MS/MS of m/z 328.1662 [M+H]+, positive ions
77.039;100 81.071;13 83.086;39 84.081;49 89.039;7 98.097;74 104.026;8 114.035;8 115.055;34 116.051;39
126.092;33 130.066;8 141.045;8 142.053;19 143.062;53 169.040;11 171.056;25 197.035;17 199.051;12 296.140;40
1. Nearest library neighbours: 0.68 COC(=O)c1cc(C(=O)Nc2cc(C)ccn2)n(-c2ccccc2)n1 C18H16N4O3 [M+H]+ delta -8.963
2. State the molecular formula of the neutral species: C18H21N3O3
3. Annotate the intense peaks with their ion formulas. 143.062 C9H7N2+; 98.097 C6H12N+; 77.039 C6H5+
4. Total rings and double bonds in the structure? 10
5. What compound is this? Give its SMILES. COC(=O)c1cc(C(=O)N2CCCC(C)C2)n(-c2ccccc2)n1
6. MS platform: Bruker timsTOF Pro 2
7. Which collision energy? 60 eV
8. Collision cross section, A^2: 178.4
